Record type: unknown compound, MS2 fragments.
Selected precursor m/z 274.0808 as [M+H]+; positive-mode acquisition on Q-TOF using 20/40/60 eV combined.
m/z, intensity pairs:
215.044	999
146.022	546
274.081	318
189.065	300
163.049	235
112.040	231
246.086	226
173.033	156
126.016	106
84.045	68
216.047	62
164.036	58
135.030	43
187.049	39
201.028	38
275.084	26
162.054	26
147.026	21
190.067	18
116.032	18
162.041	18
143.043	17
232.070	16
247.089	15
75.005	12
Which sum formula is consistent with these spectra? C11H10F3N3O2
Proposed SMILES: CN1C(=O)CC(Nc2ccc(C(F)(F)F)cn2)C1=O
